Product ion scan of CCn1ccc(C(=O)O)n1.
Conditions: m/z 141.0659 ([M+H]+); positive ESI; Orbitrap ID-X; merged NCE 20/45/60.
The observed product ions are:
# Dominant
95.024 [C4H3N2O+], 141.066 [C6H9N2O2+]
# Intermediate
113.034 [C4H5N2O2+], 123.055 [C6H7N2O+]
# Minor
40.018, 67.017
